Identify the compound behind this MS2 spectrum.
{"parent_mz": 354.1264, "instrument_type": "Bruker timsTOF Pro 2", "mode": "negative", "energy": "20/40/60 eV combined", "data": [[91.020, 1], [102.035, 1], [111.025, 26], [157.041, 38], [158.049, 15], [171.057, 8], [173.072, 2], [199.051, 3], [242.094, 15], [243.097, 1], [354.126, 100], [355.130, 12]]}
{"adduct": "[M-H]-", "fragments": "171.057 C10H7N2O-, 158.049 C9H6N2O-, 157.041 C9H5N2O-, 111.025 C6H4FO-", "formula": "C19H18FN3O3", "rdbe": "12", "name": "2-{4-cyano-3-oxo-2H,3H,5H,6H,7H-cyclopenta[c]pyridin-2-yl}-N-[2-(4-fluorophenoxy)ethyl]acetamide", "smiles": "N#Cc1c2c(cn(CC(=O)NCCOc3ccc(F)cc3)c1=O)CCC2"}
